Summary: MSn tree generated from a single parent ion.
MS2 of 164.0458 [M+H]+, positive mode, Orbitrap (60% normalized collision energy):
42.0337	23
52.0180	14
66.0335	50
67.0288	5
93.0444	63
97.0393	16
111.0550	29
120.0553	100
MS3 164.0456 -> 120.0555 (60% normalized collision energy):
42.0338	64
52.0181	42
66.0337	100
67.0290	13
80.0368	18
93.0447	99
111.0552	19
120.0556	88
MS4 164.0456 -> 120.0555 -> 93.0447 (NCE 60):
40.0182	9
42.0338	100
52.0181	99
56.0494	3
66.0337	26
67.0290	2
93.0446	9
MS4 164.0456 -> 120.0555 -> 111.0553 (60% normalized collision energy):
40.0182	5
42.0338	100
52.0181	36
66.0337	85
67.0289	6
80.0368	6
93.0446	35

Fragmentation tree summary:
C7H6N3O2+ -(CO2)-> C6H6N3+ -(CHN)-> C5H5N2+
formula	C7H5N3O2
smiles	O=C(O)c1nccn2ccnc12
